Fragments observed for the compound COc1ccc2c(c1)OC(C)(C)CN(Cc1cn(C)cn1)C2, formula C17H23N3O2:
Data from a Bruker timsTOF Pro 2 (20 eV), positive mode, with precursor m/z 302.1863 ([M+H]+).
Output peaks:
BEGIN PEAKS
[95.0611,68],
[164.1193,10],
[166.1345,85],
[191.1072,3],
[206.1181,4],
[219.1138,14],
[231.1139,31],
[302.1868,100]
END PEAKS
CCS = 171.5
